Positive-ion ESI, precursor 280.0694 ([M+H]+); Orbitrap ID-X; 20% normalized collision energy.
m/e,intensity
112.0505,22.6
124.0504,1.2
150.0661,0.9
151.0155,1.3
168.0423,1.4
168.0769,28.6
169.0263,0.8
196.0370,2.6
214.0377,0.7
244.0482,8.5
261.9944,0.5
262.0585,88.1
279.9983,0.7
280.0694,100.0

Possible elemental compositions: C8H14N3O6P (+0.4 ppm), C7H16ClF2N3O2S (+0.5 ppm), C6H16F2N3O3PS (+1.1 ppm); 17 CHNOPSFCl formulas within 5 ppm. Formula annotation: C8H14N3O6P. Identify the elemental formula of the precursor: C8H15N3O6P+. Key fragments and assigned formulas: 262.0585 C8H13N3O5P+; 244.0482 C8H11N3O4P+; 168.0769 C7H10N3O2+; 112.0505 C4H6N3O+. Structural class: Pyrimidines and pyrimidine derivatives. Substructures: alcohol, pyrimidine. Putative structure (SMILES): OCC(Cn1ccc(N)nc1=O)OCP(=O)(O)O. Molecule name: Cidofovir.
